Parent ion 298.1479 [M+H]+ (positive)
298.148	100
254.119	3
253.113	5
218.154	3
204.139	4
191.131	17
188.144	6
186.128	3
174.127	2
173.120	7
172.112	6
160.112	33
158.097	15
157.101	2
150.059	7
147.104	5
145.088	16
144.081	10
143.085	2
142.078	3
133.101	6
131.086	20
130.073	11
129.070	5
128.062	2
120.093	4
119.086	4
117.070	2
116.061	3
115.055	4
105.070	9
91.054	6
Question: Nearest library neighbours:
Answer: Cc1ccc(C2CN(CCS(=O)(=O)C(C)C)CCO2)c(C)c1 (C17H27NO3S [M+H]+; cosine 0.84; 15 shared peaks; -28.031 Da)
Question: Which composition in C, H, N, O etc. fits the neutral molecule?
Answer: C15H23NO3S
Question: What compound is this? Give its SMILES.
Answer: Cc1ccc(C2CN(CCS(C)(=O)=O)CCO2)c(C)c1
Question: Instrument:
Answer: Bruker timsTOF Pro 2
Question: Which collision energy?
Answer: stepped 20/40/60 eV
Question: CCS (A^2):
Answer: 171.2
